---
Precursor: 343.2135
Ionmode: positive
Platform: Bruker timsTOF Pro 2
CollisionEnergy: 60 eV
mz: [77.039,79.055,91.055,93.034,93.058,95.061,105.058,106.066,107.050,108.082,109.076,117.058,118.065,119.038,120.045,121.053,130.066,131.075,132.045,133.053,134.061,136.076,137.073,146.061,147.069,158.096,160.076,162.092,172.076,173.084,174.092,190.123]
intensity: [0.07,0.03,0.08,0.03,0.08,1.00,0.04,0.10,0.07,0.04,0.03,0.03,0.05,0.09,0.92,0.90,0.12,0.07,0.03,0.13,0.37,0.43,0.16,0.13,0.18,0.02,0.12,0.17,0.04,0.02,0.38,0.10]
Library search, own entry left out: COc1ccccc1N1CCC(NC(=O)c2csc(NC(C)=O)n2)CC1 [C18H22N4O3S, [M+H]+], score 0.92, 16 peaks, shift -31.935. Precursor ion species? [M+H]+. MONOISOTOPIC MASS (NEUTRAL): 342.2056. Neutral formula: C19H26N4O2. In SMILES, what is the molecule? COc1ccccc1N1CCC(NC(=O)CCc2cnn(C)c2)CC1.
